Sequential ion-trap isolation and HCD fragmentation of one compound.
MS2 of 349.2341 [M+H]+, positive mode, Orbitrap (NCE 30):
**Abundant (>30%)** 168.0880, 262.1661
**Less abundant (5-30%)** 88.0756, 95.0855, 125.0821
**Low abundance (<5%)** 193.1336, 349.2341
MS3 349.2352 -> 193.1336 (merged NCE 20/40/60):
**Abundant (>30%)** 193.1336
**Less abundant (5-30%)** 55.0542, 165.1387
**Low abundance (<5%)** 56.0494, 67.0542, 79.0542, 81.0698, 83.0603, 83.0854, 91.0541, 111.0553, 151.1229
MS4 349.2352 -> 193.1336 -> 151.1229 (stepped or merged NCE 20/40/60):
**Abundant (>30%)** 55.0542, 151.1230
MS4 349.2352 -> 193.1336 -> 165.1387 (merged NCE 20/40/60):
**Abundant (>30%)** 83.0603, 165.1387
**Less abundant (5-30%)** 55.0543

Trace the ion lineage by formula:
C17H29N6O2+ -(C6H12N4O)-> C11H17N2O+ -(C2H2O)-> C9H15N2+
C17H29N6O2+ -(C6H12N4O)-> C11H17N2O+ -(CO)-> C10H17N2+
Molecular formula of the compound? C17H28N6O2. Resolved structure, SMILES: O=C(NCC1(N2CCOCC2)CCCCC1)N1CCn2cnnc2C1.
